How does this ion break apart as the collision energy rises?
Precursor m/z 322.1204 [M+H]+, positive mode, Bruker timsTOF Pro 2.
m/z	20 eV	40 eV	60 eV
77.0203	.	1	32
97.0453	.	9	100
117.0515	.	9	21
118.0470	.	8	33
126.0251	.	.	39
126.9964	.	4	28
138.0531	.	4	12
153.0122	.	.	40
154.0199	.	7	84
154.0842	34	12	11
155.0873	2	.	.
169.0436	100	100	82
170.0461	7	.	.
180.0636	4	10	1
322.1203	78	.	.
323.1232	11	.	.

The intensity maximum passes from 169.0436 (C7H9N2OS+) at low energy to 97.0453 (C6H6F+) at high energy.
Q: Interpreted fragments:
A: 169.0436 C7H9N2OS+, 154.0842 C6H11F3N+, 153.0122 C6H5N2OS+, 138.0531 C5H7F3N+, 126.9964 C4H3N2OS+, 118.0470 C5H6F2N+, 117.0515 C6H7F2+, 97.0453 C6H6F+
Q: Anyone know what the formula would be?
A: C13H18F3N3OS
Q: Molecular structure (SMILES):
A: CC(C)c1cnc(NC(=O)N2CCC(C(F)(F)F)CC2)s1
